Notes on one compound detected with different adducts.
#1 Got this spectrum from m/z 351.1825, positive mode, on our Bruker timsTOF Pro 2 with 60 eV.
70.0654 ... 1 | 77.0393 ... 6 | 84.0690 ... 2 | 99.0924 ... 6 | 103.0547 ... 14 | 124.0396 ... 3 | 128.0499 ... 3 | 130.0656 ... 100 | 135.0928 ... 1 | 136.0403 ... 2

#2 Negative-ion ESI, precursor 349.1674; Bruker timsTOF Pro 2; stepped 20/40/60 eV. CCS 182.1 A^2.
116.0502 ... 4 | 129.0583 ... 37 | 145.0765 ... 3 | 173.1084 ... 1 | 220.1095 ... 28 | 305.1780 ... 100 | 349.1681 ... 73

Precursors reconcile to 350.1752 from 351.1825 as [M+H]+, 350.1747 from 349.1674 as [M-H]-.
1. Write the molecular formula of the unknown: C20H22N4O2
2. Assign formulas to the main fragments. from the [M-H]- precursor, 305.1780 C19H21N4-, 220.1095 C11H14N3O2-, 129.0583 C9H7N-, 116.0502 C8H6N-
3. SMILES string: O=C(O)c1cccnc1CN1CCN(Cc2cc3ccccc3[nH]2)CC1
4. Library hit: 2-({4-[(1H-indol-2-yl)methyl]piperazin-1-yl}methyl)pyridine-3-carboxylic acid
